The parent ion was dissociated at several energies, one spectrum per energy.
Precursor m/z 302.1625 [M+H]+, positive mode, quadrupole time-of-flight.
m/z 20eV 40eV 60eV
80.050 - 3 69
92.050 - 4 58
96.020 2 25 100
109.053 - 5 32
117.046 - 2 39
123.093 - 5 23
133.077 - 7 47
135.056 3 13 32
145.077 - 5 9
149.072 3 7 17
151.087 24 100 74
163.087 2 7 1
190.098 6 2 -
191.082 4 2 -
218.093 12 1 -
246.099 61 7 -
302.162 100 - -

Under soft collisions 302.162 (C15H20N5O2+) leads; under hard collisions 96.020 (C3H2N3O+) leads.
Fragments: 246.099 C11H12N5O2+; 151.087 C8H11N2O+; 149.072 C8H9N2O+; 135.056 C7H7N2O+; 133.077 C8H9N2+; 123.093 C7H11N2+; 117.046 C7H5N2+; 109.053 C4H5N4+
Formula: C15H19N5O2
Smiles: Cc1ccc2c(n1)OCCN2C(=O)c1cn(C(C)(C)C)nn1
